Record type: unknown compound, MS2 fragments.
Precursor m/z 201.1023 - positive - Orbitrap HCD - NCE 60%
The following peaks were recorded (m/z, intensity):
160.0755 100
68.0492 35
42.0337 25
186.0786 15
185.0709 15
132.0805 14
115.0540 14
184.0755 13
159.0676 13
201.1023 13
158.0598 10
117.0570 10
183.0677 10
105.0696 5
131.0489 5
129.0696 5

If [M+H]+ is correct, the neutral compound is 201.1023 - 1.0073 = 200.0950 Da.
At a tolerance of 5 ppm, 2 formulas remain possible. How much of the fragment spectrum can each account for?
C12H12N2O +0.3 ppm, 100%
C4H14ClFN6 -1.1 ppm, 24%
Alternative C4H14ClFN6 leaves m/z 160.0755 unexplained; C12H12N2O annotates it as C10H10NO+.
Fragment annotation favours C12H12N2O, with a +0.3 ppm error and RDBE of 8.
Fragment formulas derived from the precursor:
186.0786 C11H10N2O+, loss of a methyl radical (CH3)
185.0709 C11H9N2O+, loss of CH4
184.0755 C12H10NO+, loss of ammonia (H3N)
160.0755 C10H10NO+, loss of acetonitrile (C2H3N)
159.0676 C10H9NO+, loss of C2H4N
158.0598 C10H8NO+, loss of C2H5N
132.0805 C9H10N+, loss of C3H3NO
68.0492 C4H6N+, loss of C8H7NO
42.0337 C2H4N+, loss of C10H9NO
Assign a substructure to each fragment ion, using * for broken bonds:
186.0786 *C1=NCCc2c1[nH]c1cc(O)ccc21
185.0709 *C1=NCCc2c1[nH]c1cc(O)ccc21
160.0755 *CCc1c(*)[nH]c2cc(O)ccc12
159.0676 *CCc1c(*)[nH]c2cc(O)ccc12
Natural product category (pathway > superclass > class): Alkaloids > Tryptophan alkaloids > Carboline alkaloids
So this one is harmalol, C12H12N2O, with SMILES CC1=NCCc2c1[nH]c1cc(O)ccc21.
